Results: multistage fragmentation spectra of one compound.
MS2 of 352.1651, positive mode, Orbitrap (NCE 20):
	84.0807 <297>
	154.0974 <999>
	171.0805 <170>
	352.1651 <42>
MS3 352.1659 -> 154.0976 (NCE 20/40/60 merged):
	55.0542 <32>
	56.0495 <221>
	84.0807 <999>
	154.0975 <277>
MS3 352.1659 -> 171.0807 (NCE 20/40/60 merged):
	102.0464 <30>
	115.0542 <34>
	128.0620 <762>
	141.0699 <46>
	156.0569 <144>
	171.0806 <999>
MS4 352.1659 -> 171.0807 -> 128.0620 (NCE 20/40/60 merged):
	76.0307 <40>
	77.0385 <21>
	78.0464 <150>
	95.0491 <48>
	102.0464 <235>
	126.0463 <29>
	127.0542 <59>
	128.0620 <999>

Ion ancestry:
C20H22N3O3+ -(C13H10O2)-> C7H12N3O+
C20H22N3O3+ -(C8H11N3O2)-> C12H11O+ -(C2H3O)-> C10H8+
- Which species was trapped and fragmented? [M+H]+
- Formula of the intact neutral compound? C20H21N3O3
- Structure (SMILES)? COc1ccc2cccc(CC(=O)N3CCCCC3c3ncon3)c2c1
